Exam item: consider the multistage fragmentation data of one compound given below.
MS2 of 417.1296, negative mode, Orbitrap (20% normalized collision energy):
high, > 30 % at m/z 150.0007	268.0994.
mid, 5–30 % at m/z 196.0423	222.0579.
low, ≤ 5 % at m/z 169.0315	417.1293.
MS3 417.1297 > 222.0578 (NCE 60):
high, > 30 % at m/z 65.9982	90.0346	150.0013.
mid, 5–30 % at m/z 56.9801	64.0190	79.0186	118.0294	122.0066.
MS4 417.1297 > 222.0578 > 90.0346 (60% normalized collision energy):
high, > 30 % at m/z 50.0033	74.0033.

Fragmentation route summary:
C21H25N2O3S2- -(C10H13NOS)-> C11H12NO2S-
adduct	[M-H]-
formula	C21H26N2O3S2
smiles	C1c2c(sc(NC(=S)NCc3ccccc3)c2C(=O)OCC)COC1(C)CC
name	ethyl 2-(benzylcarbamothioylamino)-5-ethyl-5-methyl-4,7-dihydrothieno[2,3-c]pyran-3-carboxylate
